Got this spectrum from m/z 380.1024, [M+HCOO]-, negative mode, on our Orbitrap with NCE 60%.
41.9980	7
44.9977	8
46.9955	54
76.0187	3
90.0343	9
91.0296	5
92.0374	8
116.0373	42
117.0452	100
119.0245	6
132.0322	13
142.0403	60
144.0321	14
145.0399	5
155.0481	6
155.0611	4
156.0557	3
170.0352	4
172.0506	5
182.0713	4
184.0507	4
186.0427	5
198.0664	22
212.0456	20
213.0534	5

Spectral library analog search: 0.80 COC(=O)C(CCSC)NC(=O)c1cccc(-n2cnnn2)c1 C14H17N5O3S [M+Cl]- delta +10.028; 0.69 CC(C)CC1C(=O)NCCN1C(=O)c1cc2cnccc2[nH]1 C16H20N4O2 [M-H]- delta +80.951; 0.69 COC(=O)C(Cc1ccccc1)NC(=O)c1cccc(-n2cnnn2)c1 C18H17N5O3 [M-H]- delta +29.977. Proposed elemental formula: C14H17N5O3S. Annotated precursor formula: C15H18N5O5S-. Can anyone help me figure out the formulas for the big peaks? 90.0343 C6H4N-; 46.9955 CH3S-; 44.9977 CHO2-; 41.9980 CNO-. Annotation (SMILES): COC(=O)C(CCSC)NC(=O)c1ccc(-n2cnnn2)cc1.
